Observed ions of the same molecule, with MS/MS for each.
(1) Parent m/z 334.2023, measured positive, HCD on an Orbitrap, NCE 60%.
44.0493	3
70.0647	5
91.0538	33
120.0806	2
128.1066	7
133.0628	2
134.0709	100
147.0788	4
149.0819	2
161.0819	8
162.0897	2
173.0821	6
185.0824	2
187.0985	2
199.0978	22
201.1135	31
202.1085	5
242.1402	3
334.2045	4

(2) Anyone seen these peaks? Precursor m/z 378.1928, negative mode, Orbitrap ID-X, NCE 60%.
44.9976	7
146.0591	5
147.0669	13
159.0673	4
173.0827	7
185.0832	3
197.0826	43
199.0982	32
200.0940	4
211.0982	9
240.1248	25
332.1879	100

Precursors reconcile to 333.1950 from 334.2023 as [M+H]+, 333.1946 from 378.1928 as [M+HCOO]-.
{"formula": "C20H23N5", "fragments": "from the [M+HCOO]- precursor, 332.1879 C20H22N5-; 240.1248 C13H14N5-; 199.0982 C11H11N4-; 197.0826 C11H9N4-; 147.0669 C7H7N4-", "smiles": "c1(CN2CC3CN(c4ncnc5cc(C)[nH]c45)CC3C2)ccccc1", "name": "2-benzyl-5-{6-methyl-5H-pyrrolo[3,2-d]pyrimidin-4-yl}-octahydropyrrolo[3,4-c]pyrrole"}
